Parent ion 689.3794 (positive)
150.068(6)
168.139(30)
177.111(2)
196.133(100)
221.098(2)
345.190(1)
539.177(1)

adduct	[2M+H]+
formula	C18H24N4O3
groups	amide; benzene ring; imidazole
smiles	CC(NC(=O)CC1CCCCC1)C(=O)Nc1ccc2[nH]c(=O)[nH]c2c1
instrument	Bruker timsTOF Pro 2
collision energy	40 eV
ccs	263.5
